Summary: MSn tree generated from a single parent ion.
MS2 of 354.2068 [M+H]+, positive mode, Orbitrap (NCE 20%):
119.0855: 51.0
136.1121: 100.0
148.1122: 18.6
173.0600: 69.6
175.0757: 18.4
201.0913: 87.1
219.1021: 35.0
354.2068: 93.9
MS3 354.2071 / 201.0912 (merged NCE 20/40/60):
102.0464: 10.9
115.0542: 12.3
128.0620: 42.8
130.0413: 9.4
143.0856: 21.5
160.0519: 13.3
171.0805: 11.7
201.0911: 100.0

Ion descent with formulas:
C22H28NO3+, minus C9H15NO gives C13H13O2+
FORMULA: C22H27NO3
SMILES: CC(CNCC1(c2ccc3c(c2)OCO3)CCOCC1)c1ccccc1
